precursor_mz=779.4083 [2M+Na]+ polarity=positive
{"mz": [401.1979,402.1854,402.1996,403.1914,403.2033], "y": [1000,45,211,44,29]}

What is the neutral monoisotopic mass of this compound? 378.2089
Neutral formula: C19H30N4O2S
Fragment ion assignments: 401.1979 C19H30N4NaO2S+
Instrument: Bruker timsTOF Pro 2
Which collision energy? 20 eV
Collision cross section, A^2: 271.1
